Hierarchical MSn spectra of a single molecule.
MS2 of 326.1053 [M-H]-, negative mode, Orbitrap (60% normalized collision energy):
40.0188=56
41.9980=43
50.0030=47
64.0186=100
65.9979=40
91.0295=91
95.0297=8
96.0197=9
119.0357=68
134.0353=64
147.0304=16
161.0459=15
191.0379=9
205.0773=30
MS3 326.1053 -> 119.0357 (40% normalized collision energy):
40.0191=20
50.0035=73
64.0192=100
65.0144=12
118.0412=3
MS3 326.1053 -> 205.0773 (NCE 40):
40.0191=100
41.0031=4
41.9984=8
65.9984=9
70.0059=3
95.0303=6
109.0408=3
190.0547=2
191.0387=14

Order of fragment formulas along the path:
C16H13FN5O2- -(C11H10FNO2)-> C5H3N4-
formula	C16H14FN5O2
name	N-[1-(4-FLUOROPHENYL)ETHYL]-2-[5-(PYRAZIN-2-YL)-1,3,4-OXADIAZOL-2-YL]ACETAMIDE
smiles	CC(NC(=O)Cc1nnc(-c2cnccn2)o1)c1ccc(F)cc1
